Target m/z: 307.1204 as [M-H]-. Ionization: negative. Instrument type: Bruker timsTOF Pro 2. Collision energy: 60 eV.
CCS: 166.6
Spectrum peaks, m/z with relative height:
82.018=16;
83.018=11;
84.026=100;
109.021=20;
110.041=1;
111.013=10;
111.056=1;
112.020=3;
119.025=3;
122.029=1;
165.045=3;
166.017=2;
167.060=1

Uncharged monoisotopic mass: 308.1285
Which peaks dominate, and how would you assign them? 109.021 C5H2FN2-; 84.026 C4H3FN-; 83.018 C4H2FN-
MolecularFormula: C14H17FN4O3
Determine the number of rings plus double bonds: 8
Which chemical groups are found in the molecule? amide, pyrazole, aryl fluoride
Propose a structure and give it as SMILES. CCn1cc(OC2COCC2NC(=O)c2cc(F)c[nH]2)cn1
